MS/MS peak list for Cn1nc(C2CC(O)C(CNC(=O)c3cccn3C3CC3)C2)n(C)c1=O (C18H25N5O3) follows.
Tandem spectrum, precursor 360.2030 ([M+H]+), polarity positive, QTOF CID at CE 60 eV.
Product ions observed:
{77.0394 <0.24>  78.0349 <0.08>  79.0551 <0.37>  80.0504 <0.05>  92.0505 <0.02>  94.0296 <0.04>  105.0580 <0.03>  106.0658 <1.00>  134.0605 <0.12>}
